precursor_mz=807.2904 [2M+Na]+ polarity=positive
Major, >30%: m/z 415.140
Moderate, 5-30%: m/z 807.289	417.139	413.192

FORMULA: C20H25ClN2O4
PRECURSOR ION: C40H50Cl2N4NaO8+
INSTRUMENT: Bruker timsTOF Pro 2
COLLISION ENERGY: 20 eV
CCS: 267.0
